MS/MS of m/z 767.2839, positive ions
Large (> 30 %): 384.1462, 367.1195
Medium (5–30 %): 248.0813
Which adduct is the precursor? [2M+H]+. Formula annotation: C22H17N5O2. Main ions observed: 384.1462 C22H18N5O2+; 367.1195 C22H15N4O2+; 248.0813 C15H10N3O+. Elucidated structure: NC(=O)c1ccc(NC(=O)c2cn(-c3ccccc3)nc2-c2cccnc2)cc1. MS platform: Bruker timsTOF Pro 2. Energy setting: 20/40/60 eV combined. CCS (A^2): 277.9.
